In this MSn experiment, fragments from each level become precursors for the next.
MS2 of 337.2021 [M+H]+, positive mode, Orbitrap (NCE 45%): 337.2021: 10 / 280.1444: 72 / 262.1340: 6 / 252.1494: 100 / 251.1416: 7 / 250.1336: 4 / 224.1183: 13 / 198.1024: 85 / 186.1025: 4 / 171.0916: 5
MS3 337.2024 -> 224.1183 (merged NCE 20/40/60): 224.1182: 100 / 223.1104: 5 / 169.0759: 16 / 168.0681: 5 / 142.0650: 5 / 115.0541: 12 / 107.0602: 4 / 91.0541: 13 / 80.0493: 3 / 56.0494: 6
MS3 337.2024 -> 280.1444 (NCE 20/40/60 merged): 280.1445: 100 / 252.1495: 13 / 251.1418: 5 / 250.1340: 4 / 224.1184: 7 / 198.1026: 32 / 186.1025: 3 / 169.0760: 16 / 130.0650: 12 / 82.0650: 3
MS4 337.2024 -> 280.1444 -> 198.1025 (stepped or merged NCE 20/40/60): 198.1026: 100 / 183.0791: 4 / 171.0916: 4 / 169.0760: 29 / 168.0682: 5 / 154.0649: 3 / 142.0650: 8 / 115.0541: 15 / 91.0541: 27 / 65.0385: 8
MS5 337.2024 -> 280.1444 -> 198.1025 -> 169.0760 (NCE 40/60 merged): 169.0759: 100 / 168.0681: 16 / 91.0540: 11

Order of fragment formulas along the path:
C20H25N4O+ -(C6H11NO)-> C14H14N3+
C20H25N4O+ -(C3H7N)-> C17H18N3O+ -(C5H6O)-> C12H12N3+ -(CH3N)-> C11H9N2+
- Give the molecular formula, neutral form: C20H24N4O
- What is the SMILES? Cc1ccccc1-c1ccc(N2CCC(C(=O)NC3CC3)CC2)nn1
